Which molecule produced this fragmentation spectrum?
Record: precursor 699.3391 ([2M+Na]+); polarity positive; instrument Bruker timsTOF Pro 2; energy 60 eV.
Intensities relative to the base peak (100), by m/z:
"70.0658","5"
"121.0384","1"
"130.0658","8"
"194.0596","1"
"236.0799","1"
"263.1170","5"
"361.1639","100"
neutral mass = 338.1743
formula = C19H22N4O2
smiles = CCc1nc(C2CCCN2C(=O)CCc2c[nH]c3ccccc23)no1
